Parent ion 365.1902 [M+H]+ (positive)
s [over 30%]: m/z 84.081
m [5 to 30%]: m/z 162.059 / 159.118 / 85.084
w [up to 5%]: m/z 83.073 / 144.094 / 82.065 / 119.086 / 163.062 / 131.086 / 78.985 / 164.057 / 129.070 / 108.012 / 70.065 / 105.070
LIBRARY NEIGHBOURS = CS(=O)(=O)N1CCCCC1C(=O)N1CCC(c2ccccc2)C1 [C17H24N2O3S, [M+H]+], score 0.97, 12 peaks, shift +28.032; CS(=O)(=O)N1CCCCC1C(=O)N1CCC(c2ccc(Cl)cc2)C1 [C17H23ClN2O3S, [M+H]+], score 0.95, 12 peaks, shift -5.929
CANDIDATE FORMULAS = C9H24ClF3N10 (+0.9 ppm), C19H28N2O3S (+2.4 ppm), C15H27F2N4O2P (-2.9 ppm), C16H27ClF2N4O (-3.4 ppm), C19H31ClF2S (+7.2 ppm); 57 CHNOPSFCl formulas within 10 ppm
FORMULA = C19H28N2O3S
FRAGMENTS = 162.059 C6H12NO2S+, 159.118 C12H15+, 144.094 C11H12+, 84.081 C5H10N+, 83.073 C5H9N+
SMILES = C1CN(C(=O)C2CCCCN2S(C)(=O)=O)CC1c1cc(C)cc(C)c1
INSTRUMENT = Bruker timsTOF Pro 2
COLLISION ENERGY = 60 eV
CCS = 190.4
